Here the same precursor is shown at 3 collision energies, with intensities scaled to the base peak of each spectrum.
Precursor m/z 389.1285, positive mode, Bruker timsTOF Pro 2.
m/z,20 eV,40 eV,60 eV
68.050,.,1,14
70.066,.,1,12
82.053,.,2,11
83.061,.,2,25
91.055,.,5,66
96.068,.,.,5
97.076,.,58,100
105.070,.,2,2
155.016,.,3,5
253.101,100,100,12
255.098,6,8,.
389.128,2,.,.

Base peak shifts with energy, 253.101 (C12H17N2O2S+) first, then 97.076 (C5H9N2+) at the top of the ramp.
{"adduct": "[M+H]+", "fragments": "253.101 C12H17N2O2S+; 97.076 C5H9N2+; 91.055 C7H7+; 83.061 C4H7N2+; 82.053 C4H6N2+; 70.066 C4H8N+; 68.050 C4H6N+", "formula": "C18H20N4O4S", "smiles": "c1cc(S(=O)(=O)N2CCN(Cc3nc(-c4ccco4)no3)CC2)ccc1C", "name": "1-{[3-(furan-2-yl)-1,2,4-oxadiazol-5-yl]methyl}-4-(4-methylbenzenesulfonyl)piperazine"}
